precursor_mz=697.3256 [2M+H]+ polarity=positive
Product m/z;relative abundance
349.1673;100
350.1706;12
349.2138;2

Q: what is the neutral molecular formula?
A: C20H20N4O2
Q: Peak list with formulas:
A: 349.1673 C20H21N4O2+
Q: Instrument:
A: Bruker timsTOF Pro 2
Q: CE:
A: 20 eV
Q: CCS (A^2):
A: 248.7
